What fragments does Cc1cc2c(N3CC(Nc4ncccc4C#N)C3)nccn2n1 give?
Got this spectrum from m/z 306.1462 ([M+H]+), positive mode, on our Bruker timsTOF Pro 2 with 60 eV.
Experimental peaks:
mzs = np.array([103.0295, 120.0563, 132.0566, 119.0605, 105.0454, 158.0716, 78.0344, 144.0558, 146.0716, 76.0188, 80.0500, 93.0452, 145.0622, 92.0498, 157.0634, 171.0688, 131.0608])
intensities = np.array([100.0, 89.7, 32.6, 30.5, 26.2, 25.5, 25.2, 25.1, 22.4, 20.7, 20.3, 19.1, 18.3, 17.4, 14.2, 13.1, 12.1])
